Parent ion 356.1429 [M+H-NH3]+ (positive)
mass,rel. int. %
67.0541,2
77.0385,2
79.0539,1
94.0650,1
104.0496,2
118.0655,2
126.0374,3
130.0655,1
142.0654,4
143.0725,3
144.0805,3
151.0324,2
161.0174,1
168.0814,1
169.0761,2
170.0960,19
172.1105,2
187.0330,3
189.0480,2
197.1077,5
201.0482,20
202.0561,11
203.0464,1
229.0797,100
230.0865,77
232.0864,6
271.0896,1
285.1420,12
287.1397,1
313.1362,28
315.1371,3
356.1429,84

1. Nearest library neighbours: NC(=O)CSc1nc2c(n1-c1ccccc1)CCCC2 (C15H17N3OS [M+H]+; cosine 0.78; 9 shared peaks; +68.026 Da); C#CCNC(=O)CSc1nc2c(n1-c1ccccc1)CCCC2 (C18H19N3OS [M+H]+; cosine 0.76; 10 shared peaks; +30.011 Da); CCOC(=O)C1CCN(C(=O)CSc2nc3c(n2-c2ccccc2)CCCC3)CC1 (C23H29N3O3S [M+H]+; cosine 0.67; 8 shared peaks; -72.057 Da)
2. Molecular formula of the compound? C19H24N4O2S
3. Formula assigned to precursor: C19H22N3O2S+
4. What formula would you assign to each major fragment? 313.1362 C18H21N2OS+, 285.1420 C17H21N2S+, 230.0865 C13H14N2S+, 229.0797 C13H13N2S+, 202.0561 C11H10N2S+, 201.0482 C11H9N2S+, 197.1077 C13H13N2+, 187.0330 C10H7N2S+
5. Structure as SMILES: CC(C)C(Sc1nc2c(n1-c1ccccc1)CCCC2)C(=O)NC(N)=O
6. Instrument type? Bruker timsTOF Pro 2
7. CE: stepped 20/40/60 eV
8. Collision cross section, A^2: 182.9
